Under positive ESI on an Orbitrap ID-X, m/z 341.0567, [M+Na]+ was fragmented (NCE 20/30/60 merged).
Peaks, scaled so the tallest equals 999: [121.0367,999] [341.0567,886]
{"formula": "C15H14N2O4S", "groups": "sulfone, benzene ring, furan", "smiles": "CN(C)c1oc(-c2ccco2)nc1S(=O)(=O)c1ccccc1"}
